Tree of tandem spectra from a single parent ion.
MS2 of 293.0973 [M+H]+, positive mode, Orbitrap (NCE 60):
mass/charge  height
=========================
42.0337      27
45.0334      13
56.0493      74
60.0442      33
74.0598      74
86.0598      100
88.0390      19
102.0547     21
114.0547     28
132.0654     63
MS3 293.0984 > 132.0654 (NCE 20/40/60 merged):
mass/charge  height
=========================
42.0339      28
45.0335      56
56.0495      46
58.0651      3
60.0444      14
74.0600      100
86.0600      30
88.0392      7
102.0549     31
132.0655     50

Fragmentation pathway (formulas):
C10H17N2O8+ -(C5H7NO5)-> C5H10NO3+
What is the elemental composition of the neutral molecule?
C10H16N2O8
Compound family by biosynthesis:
Amino acids and Peptides; Small peptides
Compound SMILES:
O=C(O)CN(CCN(CC(=O)O)CC(=O)O)CC(=O)O
What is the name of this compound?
EDTA
